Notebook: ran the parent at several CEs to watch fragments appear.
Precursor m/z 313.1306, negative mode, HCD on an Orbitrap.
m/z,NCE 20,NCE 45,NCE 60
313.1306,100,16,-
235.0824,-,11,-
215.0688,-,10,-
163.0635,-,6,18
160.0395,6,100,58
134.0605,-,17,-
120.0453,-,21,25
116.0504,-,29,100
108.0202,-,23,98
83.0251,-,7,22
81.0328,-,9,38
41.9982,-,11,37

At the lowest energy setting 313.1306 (C16H17N4O3-) is the base peak; at the highest, 116.0504 (C8H6N-) is.
Adduct: [M-H]-
Fragments: 235.0824 C10H11N4O3-; 160.0395 C9H6NO2-; 134.0605 C8H8NO-; 120.0453 C7H6NO-; 116.0504 C8H6N-; 108.0202 C4H2N3O-; 83.0251 C3H3N2O-; 81.0328 C3H3N3-
Formula: C16H18N4O3
Smiles: O=C(CNC(=O)c1ccccc1)Nc1cnn(C2CCOC2)c1
